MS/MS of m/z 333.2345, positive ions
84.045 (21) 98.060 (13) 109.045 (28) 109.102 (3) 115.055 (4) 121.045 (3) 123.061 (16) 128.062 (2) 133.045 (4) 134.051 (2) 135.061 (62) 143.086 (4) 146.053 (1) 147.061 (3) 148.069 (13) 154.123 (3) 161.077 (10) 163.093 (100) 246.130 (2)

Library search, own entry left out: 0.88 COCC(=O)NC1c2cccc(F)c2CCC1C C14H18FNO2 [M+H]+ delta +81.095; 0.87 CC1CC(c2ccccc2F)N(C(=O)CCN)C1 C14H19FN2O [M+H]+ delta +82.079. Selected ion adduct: [M+H]+. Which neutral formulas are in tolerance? C17H30F2N2O2 (-0.9 ppm), C18H34FO2P (-2.5 ppm), C20H29FN2O (+2.5 ppm), C23H28N2 (+5.9 ppm), C17H33FN2OS (-7.6 ppm); 14 CHNOPSFCl formulas within 10 ppm. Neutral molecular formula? C20H29FN2O. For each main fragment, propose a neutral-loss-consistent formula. 163.093 C11H12F+; 135.061 C9H8F+; 109.045 C7H6F+. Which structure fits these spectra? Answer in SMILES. CC1(c2ccc(F)cc2)CC(NC2CCC(=O)NC2C(C)(C)C)C1. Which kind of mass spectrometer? Bruker timsTOF Pro 2. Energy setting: 40 eV. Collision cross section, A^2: 181.4.
